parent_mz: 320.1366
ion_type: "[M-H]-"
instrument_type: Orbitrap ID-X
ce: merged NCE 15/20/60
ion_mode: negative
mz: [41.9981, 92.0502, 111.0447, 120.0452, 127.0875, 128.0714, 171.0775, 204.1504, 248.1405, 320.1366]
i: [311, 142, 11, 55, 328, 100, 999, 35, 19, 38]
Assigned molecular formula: C14H19N5O4. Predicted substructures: carboxylic acid; primary amine; carbamate; benzene ring. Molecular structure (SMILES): [N-]=[N+]=Nc1ccccc1COC(=O)NCCCCC(N)C(=O)O.
